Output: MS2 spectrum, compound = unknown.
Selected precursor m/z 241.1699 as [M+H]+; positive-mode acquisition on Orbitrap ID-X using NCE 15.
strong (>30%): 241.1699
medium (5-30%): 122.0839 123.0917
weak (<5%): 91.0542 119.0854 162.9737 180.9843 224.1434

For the [M+H]+ case the neutral comes to 241.1699 - 1.0073 = 240.1626 Da.
Against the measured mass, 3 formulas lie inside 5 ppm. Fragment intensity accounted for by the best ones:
C16H20N2 -0.1 ppm, 81%
C6H18F2N8 +1.6 ppm, 81%
C13H21FN2O -4.9 ppm, 81%
Result: C16H20N2 (-0.1 ppm, RDBE 8). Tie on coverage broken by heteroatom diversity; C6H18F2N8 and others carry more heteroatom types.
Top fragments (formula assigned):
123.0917 C7H11N2+, loss of C9H10
122.0839 C7H10N2+, loss of C9H11
91.0542 C7H7+, loss of C9H14N2; benzyl/tropylium
So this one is JSH-23, C16H20N2, with SMILES Cc1ccc(NCCCc2ccccc2)c(N)c1.
